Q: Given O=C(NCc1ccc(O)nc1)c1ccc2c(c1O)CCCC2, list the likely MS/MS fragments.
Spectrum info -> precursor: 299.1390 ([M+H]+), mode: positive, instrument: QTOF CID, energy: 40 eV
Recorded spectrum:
strong (>30%): 125.0713 [C6H9N2O+] 175.0759 [C11H11O2+]
medium (5-30%): 96.0445 [C5H6NO+] 107.0603 [C6H7N2+] 108.0444 [C6H6NO+] 192.1023 [C11H14NO2+]
weak (<5%): 78.0337 [C5H4N+] 80.0497 [C5H6N+] 91.0545 [C7H7+] 107.0492 [C7H7O+] 119.0854 [C9H11+] 149.0954 [C10H13O+]
Ion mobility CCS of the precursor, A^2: 181.8
